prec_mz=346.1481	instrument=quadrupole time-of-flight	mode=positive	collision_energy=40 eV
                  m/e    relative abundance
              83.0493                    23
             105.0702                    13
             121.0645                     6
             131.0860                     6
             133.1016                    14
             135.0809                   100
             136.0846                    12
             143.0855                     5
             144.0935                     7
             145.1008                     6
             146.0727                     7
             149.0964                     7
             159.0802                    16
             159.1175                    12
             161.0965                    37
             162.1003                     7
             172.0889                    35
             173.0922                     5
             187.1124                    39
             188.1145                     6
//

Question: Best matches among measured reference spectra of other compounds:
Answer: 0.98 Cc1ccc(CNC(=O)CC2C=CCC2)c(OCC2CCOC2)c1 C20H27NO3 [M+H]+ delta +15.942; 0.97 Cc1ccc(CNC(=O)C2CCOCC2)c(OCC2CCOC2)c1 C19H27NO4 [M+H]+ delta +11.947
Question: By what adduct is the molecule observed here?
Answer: [M+H]+
Question: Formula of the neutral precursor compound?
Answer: C19H23NO3S
Question: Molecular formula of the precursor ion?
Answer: C19H24NO3S+
Question: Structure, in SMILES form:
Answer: Cc1ccc(CNC(=O)Cc2cccs2)c(OCC2CCOC2)c1
Question: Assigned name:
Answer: N-({4-methyl-2-[(oxolan-3-yl)methoxy]phenyl}methyl)-2-(thiophen-2-yl)acetamide
